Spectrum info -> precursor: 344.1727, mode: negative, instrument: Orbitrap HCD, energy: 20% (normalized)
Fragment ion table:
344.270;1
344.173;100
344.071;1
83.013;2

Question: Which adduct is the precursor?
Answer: [M-H]-
Question: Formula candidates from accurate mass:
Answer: C15H25F2N5S (+0.3 ppm), C17H23N5O3 (-0.3 ppm), C14H27ClF3N3O (+1.5 ppm), C11H29Cl2N7O (-3.2 ppm), C16H27NO7 (+3.5 ppm); 18 CHNOPSFCl formulas within 5 ppm
Question: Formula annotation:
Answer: C17H23N5O3
Question: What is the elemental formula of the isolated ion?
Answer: C17H22N5O3-
Question: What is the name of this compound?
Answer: 3-[4-(5-ETHYL-4H-1,2,4-TRIAZOL-3-YL)PIPERIDINE-1-CARBONYL]-2,6-DIMETHOXYPYRIDINE
Question: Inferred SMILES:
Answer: CCc1nc(C2CCN(C(=O)c3ccc(OC)nc3OC)CC2)n[nH]1
